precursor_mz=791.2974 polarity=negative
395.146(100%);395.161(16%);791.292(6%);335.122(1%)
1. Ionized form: [2M-H]-
2. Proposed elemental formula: C17H19F3N6O2
3. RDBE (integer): 10
4. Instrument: Bruker timsTOF Pro 2
5. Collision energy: 20 eV
6. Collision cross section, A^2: 254.9
